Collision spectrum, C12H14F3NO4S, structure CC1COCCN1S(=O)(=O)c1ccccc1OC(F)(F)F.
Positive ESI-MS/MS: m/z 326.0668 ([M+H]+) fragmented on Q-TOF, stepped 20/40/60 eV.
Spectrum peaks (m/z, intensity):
- tall, >30%: 95.029, 224.983 [C7H4F3O3S+], 268.025 [C9H9F3NO3S+]
- medium, 5-30%: 75.023 [C6H3+], 83.030, 86.060 [C4H8NO+], 92.027, 100.076 [C5H10NO+], 101.084 [C5H11NO+], 111.025, 123.036 [C3H9NO2S+], 158.018, 158.991, 248.019 [C9H8F2NO3S+], 270.022 [C11H9FNO4S+], 326.067 [C12H15F3NO4S+]
- short, <5%: 70.066 [C4H8N+], 71.073 [C4H9N+], 74.016 [C6H2+], 308.058 [C12H13F3NO3S+]
